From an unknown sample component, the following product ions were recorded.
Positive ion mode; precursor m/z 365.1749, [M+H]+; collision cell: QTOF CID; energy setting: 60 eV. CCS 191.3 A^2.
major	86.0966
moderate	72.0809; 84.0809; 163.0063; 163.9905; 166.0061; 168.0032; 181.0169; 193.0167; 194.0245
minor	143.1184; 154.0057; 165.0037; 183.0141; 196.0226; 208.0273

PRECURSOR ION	C18H26ClN4O2+
FRAGMENTS	181.0169 C8H6ClN2O+, 163.0063 C8H4ClN2+, 86.0966 C5H12N+, 84.0809 C5H10N+, 72.0809 C4H10N+
FORMULA	C18H25ClN4O2
RDBE	8
GROUPS	amide, tertiary amine, benzene ring, pyrimidine, aryl chloride
SMILES	CCCN(CC(=O)NCC(C)C)Cc1nc2cc(Cl)ccc2c(=O)[nH]1
